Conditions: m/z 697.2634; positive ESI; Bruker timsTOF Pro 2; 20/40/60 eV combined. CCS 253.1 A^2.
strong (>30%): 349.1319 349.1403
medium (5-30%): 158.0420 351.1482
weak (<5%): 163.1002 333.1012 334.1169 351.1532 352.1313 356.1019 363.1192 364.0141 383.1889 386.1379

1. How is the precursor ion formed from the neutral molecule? [2M+H]+
2. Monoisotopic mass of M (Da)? 348.1285
3. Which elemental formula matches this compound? C18H18F2N2O3
